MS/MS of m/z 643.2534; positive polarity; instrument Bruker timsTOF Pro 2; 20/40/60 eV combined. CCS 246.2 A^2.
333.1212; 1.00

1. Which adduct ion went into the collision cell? [2M+Na]+
2. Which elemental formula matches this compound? C18H18N2O3
